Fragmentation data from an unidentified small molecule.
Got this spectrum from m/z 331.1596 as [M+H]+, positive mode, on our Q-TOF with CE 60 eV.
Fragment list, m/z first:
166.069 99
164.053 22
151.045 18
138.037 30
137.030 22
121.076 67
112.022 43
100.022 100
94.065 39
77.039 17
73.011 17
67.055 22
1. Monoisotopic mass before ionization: 330.1514
2. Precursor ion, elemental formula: C17H23N4OS+
3. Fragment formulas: 166.069 C9H12NS+; 121.076 C7H9N2+; 112.022 C5H6NS+; 100.022 C4H6NS+; 94.065 C6H8N+
4. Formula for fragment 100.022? C4H6NS+
5. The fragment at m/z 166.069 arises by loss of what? C8H11N3O
6. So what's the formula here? C17H22N4OS
7. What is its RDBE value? 9
8. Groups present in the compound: amide; imidazole; thiazole
9. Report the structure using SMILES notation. n1c(C)csc1C1(NC(=O)C2CCc3[nH]cnc3C2)CCCC1
